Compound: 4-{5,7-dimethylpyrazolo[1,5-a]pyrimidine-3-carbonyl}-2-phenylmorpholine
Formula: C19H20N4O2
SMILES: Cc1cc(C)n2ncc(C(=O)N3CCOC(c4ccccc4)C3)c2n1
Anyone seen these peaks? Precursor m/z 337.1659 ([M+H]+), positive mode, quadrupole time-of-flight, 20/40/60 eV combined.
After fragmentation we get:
strong (>30%): 174.0669
medium (5-30%): 188.1075 146.0719
weak (<5%): 337.1661 119.0611 106.0656
CCS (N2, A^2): 181.6
